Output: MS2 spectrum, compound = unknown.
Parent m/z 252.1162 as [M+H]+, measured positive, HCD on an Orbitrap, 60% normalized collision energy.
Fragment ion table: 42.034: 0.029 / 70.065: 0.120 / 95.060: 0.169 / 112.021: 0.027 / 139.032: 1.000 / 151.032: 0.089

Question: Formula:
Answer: C12H17N3OS
Question: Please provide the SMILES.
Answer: Cc1nc2sccn2c1CNC1CCOCC1
